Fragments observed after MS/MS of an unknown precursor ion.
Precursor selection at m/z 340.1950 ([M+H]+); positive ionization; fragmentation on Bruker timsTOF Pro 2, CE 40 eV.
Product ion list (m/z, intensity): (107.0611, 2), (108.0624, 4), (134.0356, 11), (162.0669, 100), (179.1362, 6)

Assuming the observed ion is [M+H]+, M is 340.1950 - 1.0073 = 339.1877 Da.
Filtering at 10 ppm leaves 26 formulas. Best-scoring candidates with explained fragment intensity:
C16H23F2N5O +1.9 ppm, 100%
C11H23F6N5 +5.8 ppm, 8%
C15H25N5O4 -8.6 ppm, 92%
The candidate C16H23F2N5O wins on explained fragment intensity; error +1.9 ppm, RDBE 7.
Fragment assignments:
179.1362 C8H17F2N2+, loss of C8H7N3O
162.0669 C8H8N3O+, loss of C8H16F2N2
134.0356 C6H4N3O+, loss of C10H20F2N2
108.0624 C4H8F2N+, loss of C12H16N4O
Fragment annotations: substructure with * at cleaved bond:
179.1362 *N1CCN(CC(F)F)C(CC)C1
162.0669 *C(=O)Nc1cnc(C2CC2)nc1
108.0624 *CCN(*)CC(F)F
It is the C16H23F2N5O compound drawn as CCC1CN(C(=O)Nc2cnc(C3CC3)nc2)CCN1CC(F)F.
